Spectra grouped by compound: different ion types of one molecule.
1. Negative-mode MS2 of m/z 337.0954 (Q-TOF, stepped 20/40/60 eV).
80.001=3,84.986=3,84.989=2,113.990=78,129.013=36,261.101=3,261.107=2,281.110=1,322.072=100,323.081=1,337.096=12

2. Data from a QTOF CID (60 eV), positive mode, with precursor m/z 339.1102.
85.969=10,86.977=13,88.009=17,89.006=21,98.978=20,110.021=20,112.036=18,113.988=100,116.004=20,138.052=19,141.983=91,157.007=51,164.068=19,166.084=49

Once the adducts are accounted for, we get 338.1027 from 337.0954 as [M-H]-, 338.1029 from 339.1102 as [M+H]+.
Q: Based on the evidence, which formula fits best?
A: C12H17F3N4O2S
Q: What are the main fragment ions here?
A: from the [M-H]- precursor, 322.072 C11H13F3N4O2S-; 129.013 C4H5N2OS-; 113.990 C3H2N2OS-; 84.986 C2HN2S-
Q: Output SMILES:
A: COc1cnc(NC(=O)NCC2CCN(CC(F)(F)F)C2)s1
